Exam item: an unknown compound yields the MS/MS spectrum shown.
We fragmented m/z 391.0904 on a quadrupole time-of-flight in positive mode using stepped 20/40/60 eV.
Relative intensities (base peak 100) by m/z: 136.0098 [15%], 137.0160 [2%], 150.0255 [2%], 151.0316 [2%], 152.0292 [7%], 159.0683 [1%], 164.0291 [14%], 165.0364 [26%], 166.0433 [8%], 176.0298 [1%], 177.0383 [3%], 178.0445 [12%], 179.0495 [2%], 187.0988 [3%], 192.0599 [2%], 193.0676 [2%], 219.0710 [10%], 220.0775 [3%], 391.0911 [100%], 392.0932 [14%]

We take [M+H]+, so the intact neutral weighs 391.0904 - 1.0073 = 390.0831 Da.
formula_candidates=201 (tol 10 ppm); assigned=C17H18N4O3S2; error=+2.8 ppm; rdbe=11
Fragment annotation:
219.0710 C10H11N4S+, loss of C7H8O3S
178.0445 C8H8N3S+, loss of C9H11NO3S
164.0291 C7H6N3S+, loss of C10H13NO3S
152.0292 C6H6N3S+, loss of C11H13NO3S
136.0098 C6H4N2S+, loss of C11H15N2O3S
Fragment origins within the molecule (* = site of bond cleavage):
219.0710 *N1CCN(c2ncnc3ccsc23)CC1
152.0292 *N(*)c1ncnc2ccsc12
136.0098 *c1ncnc2ccsc12
Solution: 1-(2-methoxybenzenesulfonyl)-4-{thieno[3,2-d]pyrimidin-4-yl}piperazine (C17H18N4O3S2), SMILES COc1ccccc1S(=O)(=O)N1CCN(c2ncnc3ccsc23)CC1.
